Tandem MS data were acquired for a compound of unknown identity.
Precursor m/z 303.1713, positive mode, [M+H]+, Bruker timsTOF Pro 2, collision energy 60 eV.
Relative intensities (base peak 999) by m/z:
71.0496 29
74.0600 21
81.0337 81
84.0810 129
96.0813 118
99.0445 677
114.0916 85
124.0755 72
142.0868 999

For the [M+H]+ case the neutral comes to 303.1713 - 1.0073 = 302.1640 Da.
Candidates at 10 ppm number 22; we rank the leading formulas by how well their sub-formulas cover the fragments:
C14H23FN2O4 -0.5 ppm, 100%
C10H22N8OS +1.0 ppm, 100%
C17H22N2O3 +3.2 ppm, 100%
Equal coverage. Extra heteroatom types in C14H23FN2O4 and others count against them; C17H22N2O3 stands (+3.2 ppm, RDBE 8).
With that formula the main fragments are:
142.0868 C7H12NO2+, loss of C10H11NO
124.0755 C7H10NO+, loss of C10H13NO2
114.0916 C6H12NO+, loss of C11H11NO2
99.0445 C5H7O2+, loss of C12H16N2O
96.0813 C6H10N+, loss of C11H13NO3
84.0810 C5H10N+, loss of C12H13NO3; tetrahydropyridinium (piperidine type)
81.0337 C5H5O+, loss of C12H18N2O2
The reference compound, CC1Cc2ccccc2N1C(=O)CN1CCCC(C(=O)O)C1, has the formula C17H22N2O3.
